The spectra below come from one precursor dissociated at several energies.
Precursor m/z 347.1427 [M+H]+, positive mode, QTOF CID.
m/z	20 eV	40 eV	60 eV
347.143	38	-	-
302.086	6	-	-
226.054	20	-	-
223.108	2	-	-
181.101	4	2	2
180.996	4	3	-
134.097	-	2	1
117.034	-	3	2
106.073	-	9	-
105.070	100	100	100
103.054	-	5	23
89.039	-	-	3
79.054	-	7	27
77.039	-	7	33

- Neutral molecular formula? C18H22N2O3S
- What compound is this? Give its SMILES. CCNS(=O)(=O)c1ccc(CC(=O)NCc2cccc(C)c2)cc1
